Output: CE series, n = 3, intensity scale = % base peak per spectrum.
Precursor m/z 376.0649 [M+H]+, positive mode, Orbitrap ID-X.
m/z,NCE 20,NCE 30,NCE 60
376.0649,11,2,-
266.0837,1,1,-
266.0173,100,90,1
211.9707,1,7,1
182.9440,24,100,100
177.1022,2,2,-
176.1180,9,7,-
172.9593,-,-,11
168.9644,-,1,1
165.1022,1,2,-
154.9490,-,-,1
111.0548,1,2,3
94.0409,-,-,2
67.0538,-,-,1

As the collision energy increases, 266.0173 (C12H13BrNO+) gives way to 182.9440 (C7H4BrO+) as the dominant ion.
FRAGMENTS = 266.0173 C12H13BrNO+, 182.9440 C7H4BrO+
FORMULA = C17H18BrN3O2
SMILES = Cc1ccc(OCC2CCN(C(=O)c3cccc(Br)c3)C2)nn1
